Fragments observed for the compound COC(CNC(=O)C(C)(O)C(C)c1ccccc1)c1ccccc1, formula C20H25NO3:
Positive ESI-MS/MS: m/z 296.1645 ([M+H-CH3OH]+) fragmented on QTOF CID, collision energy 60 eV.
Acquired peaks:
77.0391, 38 [C6H5+]
90.0467, 3 [C7H6+]
91.0547, 100 [C7H7+]
93.0710, 6 [C7H9+]
101.0390, 12 [C8H5+]
103.0544, 55 [C8H7+]
105.0707, 6 [C8H9+]
115.0554, 2 [C9H7+]
116.0618, 9 [C9H8+]
117.0579, 12 [C8H7N+]
118.0656, 14 [C8H8N+]
120.0810, 25 [C8H10N+]
128.0496, 9 [C9H6N+]
128.0628, 2 [C10H8+]
131.0849, 3 [C10H11+]
CCS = 179.8
